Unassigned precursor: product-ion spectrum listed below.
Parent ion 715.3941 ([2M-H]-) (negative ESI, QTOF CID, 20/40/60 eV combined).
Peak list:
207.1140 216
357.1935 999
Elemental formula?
C19H26N4O3
Annotation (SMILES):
Cc1noc(C2CCCN(C(=O)NC(C)CCc3ccc(O)cc3)C2)n1
